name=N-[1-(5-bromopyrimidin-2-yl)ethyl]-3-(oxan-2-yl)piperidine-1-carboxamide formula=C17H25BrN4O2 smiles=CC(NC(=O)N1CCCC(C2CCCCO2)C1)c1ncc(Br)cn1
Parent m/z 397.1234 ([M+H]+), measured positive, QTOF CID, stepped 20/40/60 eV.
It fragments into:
#ProductMz	Relative intensity
397.123	1000
227.976	375
196.133	644
184.971	373
170.154	883
168.139	192
152.144	165
151.112	255
110.097	160
98.097	42
95.050	53
93.070	57
Ion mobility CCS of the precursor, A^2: 273.6
